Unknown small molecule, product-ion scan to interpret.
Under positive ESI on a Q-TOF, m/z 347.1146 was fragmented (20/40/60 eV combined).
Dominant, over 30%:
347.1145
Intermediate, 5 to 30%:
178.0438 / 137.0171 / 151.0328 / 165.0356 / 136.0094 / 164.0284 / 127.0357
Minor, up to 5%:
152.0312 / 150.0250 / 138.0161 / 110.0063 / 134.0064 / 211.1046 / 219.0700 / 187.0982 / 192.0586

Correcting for [M+H]+, the parent compound comes out at 347.1146 - 1.0073 = 346.1073 Da.
Exam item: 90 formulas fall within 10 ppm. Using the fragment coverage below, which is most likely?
C12H14N10OS +0.1 ppm, 100%
C17H16F2N4S +2.7 ppm, 100%
C11H18N6O5S +4.0 ppm, 100%
Tied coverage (C17H16F2N4S / C12H14N10OS). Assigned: C17H16F2N4S | +2.7 ppm | RDBE 11
Explaining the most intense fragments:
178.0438 C8H8N3S+, loss of C9H9F2N
165.0356 C7H7N3S+, loss of C10H10F2N
164.0284 C7H6N3S+, loss of C10H11F2N
137.0171 C6H5N2S+, loss of C11H12F2N2
136.0094 C6H4N2S+, loss of C11H13F2N2
In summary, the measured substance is Fc1cccc(CN2CCN(c3ncnc4ccsc34)CC2)c1F, of composition C17H16F2N4S.
